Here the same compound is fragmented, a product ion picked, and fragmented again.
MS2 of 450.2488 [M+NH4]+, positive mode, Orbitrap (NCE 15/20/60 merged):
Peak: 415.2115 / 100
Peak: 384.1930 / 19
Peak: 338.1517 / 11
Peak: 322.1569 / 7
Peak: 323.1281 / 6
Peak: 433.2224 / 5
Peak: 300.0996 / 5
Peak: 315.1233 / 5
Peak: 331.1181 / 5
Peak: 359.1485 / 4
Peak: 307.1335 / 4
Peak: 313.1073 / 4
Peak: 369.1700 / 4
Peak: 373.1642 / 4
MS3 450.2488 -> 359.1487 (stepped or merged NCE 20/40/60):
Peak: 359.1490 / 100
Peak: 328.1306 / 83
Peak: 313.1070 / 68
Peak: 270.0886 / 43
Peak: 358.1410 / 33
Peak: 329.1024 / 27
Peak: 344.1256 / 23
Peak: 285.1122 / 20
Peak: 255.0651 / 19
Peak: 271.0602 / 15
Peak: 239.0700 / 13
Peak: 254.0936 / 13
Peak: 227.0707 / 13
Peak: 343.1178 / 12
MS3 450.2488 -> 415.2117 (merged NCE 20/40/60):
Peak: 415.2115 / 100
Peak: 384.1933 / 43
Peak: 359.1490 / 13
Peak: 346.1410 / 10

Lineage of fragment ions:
C24H36NO7+ -(C4H13NO)-> C20H23O6+
C24H36NO7+ -(H5NO)-> C24H31O6+
- Give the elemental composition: C24H32O7
- To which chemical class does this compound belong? Hydrolyzable tannins
- What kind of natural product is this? Shikimates and Phenylpropanoids / Lignans / Dibenzocyclooctadienes lignans
- Compound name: Schisandrin
- Best-matching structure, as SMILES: COc1cc2c(c(OC)c1OC)-c1c(cc(OC)c(OC)c1OC)CC(C)(O)C(C)C2
